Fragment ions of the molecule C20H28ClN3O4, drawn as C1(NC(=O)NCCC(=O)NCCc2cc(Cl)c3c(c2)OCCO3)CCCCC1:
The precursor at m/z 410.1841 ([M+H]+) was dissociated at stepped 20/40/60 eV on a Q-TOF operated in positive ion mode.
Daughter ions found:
100.113 / 4 (C6H14N+)
162.068 / 17
197.037 / 100 (C10H10ClO2+)
214.064 / 13 (C10H13ClNO2+)
256.074 / 4 (C12H15ClNO3+)
268.073 / 6 (C13H15ClNO3+)
285.101 / 84 (C13H18ClN2O3+)
311.080 / 3
410.184 / 3 (C20H29ClN3O4+)
